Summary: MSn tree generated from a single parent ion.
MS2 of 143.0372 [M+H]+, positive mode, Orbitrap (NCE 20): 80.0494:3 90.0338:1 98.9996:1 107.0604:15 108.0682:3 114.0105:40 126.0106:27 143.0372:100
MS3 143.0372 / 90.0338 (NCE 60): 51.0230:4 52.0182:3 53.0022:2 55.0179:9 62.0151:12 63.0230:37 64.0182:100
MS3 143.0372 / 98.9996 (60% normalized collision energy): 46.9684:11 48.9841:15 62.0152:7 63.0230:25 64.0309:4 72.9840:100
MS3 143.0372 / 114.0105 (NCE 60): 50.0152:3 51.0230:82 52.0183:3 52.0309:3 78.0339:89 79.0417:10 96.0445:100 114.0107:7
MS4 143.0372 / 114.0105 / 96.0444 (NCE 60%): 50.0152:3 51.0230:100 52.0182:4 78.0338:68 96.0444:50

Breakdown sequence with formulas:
C6H8ClN2+, minus ClH4N gives C6H4N+
C6H8ClN2+, minus CH4N2 gives C5H4Cl+
C6H8ClN2+, minus CH3N gives C5H5ClN+
formula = C6H7ClN2
smiles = NCc1ccnc(Cl)c1
